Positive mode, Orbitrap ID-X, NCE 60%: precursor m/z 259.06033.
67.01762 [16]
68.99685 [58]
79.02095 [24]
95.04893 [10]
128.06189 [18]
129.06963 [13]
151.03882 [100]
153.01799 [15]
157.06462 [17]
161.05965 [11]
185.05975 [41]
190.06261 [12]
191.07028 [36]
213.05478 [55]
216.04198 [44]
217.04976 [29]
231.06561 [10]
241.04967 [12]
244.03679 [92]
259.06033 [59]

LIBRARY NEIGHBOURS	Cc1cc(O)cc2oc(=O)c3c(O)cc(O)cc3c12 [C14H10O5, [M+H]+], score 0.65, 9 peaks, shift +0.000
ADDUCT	[M+H]+
NEUTRAL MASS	258.0528
CANDIDATE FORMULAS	C14H10O5 (+0.9 ppm), C5H12F2N6S2 (-0.9 ppm), C12H12F2O2S (+1.7 ppm), C7H7F5N4O (-3.7 ppm); 16 CHNOPSFCl formulas within 5 ppm
FORMULA	C14H10O5
PRECURSOR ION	C14H11O5+
FRAGMENTS	244.03679 C13H8O5+, 216.04198 C12H8O4+, 213.05478 C13H9O3+
DIAGNOSTIC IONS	153.01799 = flavonoid A-ring RDA ion (1,3A+)
NP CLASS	Polyketides; Xanthones; Methyl xanthones
SMILES	Cc1cc(O)cc2oc3cc(O)cc(O)c3c(=O)c12
NAME	Norlichexanthone
